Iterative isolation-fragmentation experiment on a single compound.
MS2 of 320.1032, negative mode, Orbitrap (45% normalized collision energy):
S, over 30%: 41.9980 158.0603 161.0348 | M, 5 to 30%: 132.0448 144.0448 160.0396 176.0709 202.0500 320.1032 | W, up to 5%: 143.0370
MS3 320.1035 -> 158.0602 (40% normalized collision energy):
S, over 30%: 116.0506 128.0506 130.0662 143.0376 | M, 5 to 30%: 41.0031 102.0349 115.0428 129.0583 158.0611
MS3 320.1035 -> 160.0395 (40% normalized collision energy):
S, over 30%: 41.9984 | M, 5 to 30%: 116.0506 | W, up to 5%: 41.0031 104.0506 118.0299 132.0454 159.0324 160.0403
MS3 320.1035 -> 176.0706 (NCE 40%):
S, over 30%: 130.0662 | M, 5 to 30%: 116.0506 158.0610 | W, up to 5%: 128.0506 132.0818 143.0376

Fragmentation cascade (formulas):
C18H14N3O3- -(C8H6N2O2)-> C10H8NO-
Precursor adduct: [M-H]-
Which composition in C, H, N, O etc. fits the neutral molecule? C18H15N3O3
Tentative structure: Cn1c(=O)cc(C(=O)Nc2ccc(C(N)=O)cc2)c2ccccc21
